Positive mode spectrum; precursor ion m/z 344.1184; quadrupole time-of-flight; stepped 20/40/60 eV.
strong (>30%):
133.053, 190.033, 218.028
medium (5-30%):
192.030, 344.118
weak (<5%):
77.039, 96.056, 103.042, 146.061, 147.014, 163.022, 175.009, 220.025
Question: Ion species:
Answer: [M+H]+
Question: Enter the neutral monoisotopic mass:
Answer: 343.1103
Question: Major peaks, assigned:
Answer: 218.028 C11H8NO2S+, 190.033 C10H8NOS+
Question: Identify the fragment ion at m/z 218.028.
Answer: C11H8NO2S+
Question: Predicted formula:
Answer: C16H17N5O2S
Question: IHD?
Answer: 11
Question: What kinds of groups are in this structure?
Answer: amide; methoxy; benzene ring; thiazole
Question: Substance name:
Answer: 2-(4-methoxyphenyl)-N-methyl-N-[(1-methyl-1H-1,2,4-triazol-5-yl)methyl]-1,3-thiazole-5-carboxamide
Question: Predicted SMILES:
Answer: COc1ccc(-c2ncc(C(=O)N(C)Cc3ncnn3C)s2)cc1
